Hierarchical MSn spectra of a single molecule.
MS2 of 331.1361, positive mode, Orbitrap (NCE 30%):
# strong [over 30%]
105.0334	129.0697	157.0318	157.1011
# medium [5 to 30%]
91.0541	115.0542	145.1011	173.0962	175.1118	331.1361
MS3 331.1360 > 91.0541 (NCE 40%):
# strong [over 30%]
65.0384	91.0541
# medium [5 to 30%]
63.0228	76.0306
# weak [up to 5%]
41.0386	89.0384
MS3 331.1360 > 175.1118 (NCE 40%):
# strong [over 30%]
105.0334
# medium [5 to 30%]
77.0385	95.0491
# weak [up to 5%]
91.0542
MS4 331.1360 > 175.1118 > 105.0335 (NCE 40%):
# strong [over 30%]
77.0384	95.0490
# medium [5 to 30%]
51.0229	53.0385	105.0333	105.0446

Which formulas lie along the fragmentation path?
C19H23O3S+ -(C12H16O3S)-> C7H7+
C19H23O3S+ -(C7H8O2S)-> C12H15O+ -(C5H10)-> C7H5O+
Precursor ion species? [M+H]+
Neutral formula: C19H22O3S
Top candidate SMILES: Cc1ccc(S(=O)(=O)CCCCCC(=O)c2ccccc2)cc1
What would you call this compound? 6-[(4-methylphenyl)sulfonyl]-1-phenyl-1-hexanone
